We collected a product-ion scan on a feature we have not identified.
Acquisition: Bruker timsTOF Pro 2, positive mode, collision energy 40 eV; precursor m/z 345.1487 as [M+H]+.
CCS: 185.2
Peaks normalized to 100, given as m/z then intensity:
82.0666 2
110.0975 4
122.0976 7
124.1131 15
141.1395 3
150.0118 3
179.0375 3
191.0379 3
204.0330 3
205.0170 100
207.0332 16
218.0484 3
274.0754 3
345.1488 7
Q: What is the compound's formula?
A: C18H21ClN4O
Q: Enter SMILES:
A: O=C(NCC1CCN(C2CC2)C1)c1cc(-c2ccccc2Cl)[nH]n1
